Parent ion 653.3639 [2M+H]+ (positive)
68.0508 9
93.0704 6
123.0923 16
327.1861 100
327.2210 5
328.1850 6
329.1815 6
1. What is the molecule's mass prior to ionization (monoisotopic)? 326.1776
2. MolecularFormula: C15H26N4O2S
3. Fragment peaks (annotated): 123.0923 C7H11N2+, 93.0704 C7H9+, 68.0508 C4H6N+
4. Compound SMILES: O=S(=O)(N(CC)CC)N1C2CCC1CC(c1ccnn1C)C2
5. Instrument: Bruker timsTOF Pro 2
6. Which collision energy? 60 eV
7. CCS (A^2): 272.3
